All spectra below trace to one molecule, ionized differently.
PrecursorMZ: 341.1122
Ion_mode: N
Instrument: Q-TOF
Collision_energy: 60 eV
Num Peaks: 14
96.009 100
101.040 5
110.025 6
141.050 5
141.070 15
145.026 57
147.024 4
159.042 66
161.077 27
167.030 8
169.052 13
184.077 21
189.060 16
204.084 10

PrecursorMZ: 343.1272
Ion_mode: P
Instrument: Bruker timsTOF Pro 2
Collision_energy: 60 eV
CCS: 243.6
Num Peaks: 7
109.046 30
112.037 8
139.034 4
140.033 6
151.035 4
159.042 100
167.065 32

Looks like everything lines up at 342.1195 from 341.1122 as [M-H]-, 342.1199 from 343.1272 as [M+H]+ neutral.
What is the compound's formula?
C16H17F3N2O3
What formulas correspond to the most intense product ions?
from the [M+H]+ precursor, 167.065 C10H9F2+; 151.035 C9H5F2+; 140.033 C6H6NO3+
Suggested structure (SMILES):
CC(C)(NC(=O)CC1CC(=O)NC1=O)c1cccc(C(F)(F)F)c1
